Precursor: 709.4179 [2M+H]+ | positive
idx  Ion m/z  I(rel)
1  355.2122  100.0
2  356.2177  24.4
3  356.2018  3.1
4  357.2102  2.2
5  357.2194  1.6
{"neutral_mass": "354.2056", "formula": "C20H26N4O2", "fragments": "355.2122 C20H27N4O2+", "instrument": "Bruker timsTOF Pro 2", "collision_energy": "20 eV", "ccs": "275.0"}
